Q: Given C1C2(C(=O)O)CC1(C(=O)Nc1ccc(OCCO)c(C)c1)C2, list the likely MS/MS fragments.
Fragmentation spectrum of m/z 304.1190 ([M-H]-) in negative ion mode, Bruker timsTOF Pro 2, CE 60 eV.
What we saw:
**Intense (30-100%)** 148.041; 121.053
**Moderate (5-30%)** 199.064; 171.081; 170.074; 156.059; 131.050; 120.045; 92.051
**Faint (0-5%)** 214.087; 145.065; 132.045
